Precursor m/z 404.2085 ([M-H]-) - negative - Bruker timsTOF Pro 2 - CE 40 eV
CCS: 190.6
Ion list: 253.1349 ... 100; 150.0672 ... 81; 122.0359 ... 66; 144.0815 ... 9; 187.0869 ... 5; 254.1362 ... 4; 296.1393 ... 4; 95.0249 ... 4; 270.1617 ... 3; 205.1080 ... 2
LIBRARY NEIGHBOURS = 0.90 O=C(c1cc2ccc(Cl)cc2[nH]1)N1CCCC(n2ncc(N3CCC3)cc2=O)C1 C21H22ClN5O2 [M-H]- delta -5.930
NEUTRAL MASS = 405.2165
FORMULA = C23H27N5O2
GROUPS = amide; benzene ring; indole; piperidine
SMILES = Cc1cc(C)c2cc(C(=O)N3CCCC(n4ncc(N5CCC5)cc4=O)C3)[nH]c2c1
